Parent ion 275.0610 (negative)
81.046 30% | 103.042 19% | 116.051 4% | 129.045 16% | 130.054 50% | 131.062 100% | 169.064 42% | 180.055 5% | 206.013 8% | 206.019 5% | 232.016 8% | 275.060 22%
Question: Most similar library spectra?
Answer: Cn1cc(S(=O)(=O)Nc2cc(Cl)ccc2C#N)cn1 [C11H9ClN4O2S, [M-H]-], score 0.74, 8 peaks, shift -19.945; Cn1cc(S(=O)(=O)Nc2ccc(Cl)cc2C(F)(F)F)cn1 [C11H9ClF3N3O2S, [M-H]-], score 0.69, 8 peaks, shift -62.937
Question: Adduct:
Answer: [M-H]-
Question: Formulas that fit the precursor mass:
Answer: C12H12N4O2S (+0.7 ppm), C9H10F6N2O (-5.3 ppm), C6H14F2N4O4S (-7.6 ppm), C11H14ClF5 (-7.8 ppm); 44 CHNOPSFCl formulas within 10 ppm
Question: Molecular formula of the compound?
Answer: C12H12N4O2S
Question: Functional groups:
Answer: aniline nitrogen, nitrile, sulfonamide, benzene ring, pyrazole
Question: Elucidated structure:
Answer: Cc1cccc(NS(=O)(=O)c2cnn(C)c2)c1C#N
Question: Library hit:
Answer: N-(2-cyano-3-methylphenyl)-1-methyl-1H-pyrazole-4-sulfonamide
Question: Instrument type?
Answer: Bruker timsTOF Pro 2
Question: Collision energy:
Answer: 40 eV
Question: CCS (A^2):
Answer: 161.9
